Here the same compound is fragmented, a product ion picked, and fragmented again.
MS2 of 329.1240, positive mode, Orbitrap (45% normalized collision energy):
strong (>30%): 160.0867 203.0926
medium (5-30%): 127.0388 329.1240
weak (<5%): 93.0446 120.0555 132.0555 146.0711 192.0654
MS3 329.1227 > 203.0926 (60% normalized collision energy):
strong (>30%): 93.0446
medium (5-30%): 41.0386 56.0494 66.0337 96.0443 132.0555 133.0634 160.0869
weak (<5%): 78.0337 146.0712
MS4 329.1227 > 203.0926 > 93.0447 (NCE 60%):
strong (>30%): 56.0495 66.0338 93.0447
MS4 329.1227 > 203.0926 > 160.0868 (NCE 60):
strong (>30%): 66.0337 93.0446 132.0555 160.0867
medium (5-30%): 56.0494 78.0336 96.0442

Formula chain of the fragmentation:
C16H17N4O4+ -(C6H6O3)-> C10H11N4O+ -(CHNO)-> C9H10N3+
Adduct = [M+H]+
Formula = C16H16N4O4
Smiles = c1ccn2c(CCCNC(=O)c3cc(=O)c(OC)co3)nnc2c1
